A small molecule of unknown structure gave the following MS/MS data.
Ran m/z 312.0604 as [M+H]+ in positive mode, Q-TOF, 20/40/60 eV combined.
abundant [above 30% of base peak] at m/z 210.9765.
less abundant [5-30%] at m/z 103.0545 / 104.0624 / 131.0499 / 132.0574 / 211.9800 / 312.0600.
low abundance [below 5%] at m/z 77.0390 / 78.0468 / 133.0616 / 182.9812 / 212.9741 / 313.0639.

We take [M+H]+, so the intact neutral weighs 312.0604 - 1.0073 = 311.0531 Da.
Allowing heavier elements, C14H18BrNO2 fits at +3.3 ppm (RDBE 6).
Which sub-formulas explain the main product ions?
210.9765 C9H8BrO+, loss of C5H11NO
182.9812 C8H8Br+, loss of C6H11NO2
132.0574 C9H8O+, loss of C5H11BrNO
131.0499 C9H7O+, loss of C5H12BrNO
104.0624 C8H8+, loss of C6H11BrNO2
103.0545 C8H7+, loss of C6H12BrNO2
78.0468 C6H6+, loss of C8H13BrNO2
Substructures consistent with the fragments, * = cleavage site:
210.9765 *Cc1cc(Br)cc2c1OCC2
132.0574 *Cc1cc(*)cc2c1OCC2
131.0499 *Cc1cc(*)cc2c1OCC2
The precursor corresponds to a C14H18BrNO2 species with structure OC1CCCC1NCc1cc(Br)cc2c1OCC2.
